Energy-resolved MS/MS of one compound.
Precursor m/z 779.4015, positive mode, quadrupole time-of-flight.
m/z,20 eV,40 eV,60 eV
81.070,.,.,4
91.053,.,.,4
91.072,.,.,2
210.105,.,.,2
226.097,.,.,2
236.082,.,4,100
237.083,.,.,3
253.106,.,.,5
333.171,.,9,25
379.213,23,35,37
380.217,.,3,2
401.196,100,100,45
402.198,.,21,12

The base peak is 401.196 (C22H26N4NaO2+) when the collision energy is low and 236.082 (C14H10N3O+) when it is high.
ADDUCT	[2M+Na]+
FRAGMENTS	401.196 C22H26N4NaO2+, 333.171 C20H21N4O+, 236.082 C14H10N3O+
FORMULA	C22H26N4O2
SMILES	CCOC1CC(CCNC(=O)c2cnc3c(cnn3Cc3ccccc3)c2)C1
